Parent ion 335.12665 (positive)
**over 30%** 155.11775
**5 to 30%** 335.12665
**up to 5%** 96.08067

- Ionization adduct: [M+H]+
- Candidate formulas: C16H19ClN4O2 (-0.8 ppm), C14H20F6S (+1.1 ppm), C9H19ClN10S (-2.9 ppm), C11H22ClF3N4S (-3.6 ppm), C14H23O7P (+3.7 ppm); 38 CHNOPSFCl formulas within 5 ppm
- Assigned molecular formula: C16H19ClN4O2
- Main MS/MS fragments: 155.11775 C8H15N2O+; 96.08067 C6H10N+
- Output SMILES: CC(=O)NC1CCCN(Cc2nc(-c3ccc(Cl)cc3)no2)C1
- Which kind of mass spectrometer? Orbitrap ID-X
- Collision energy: NCE 20
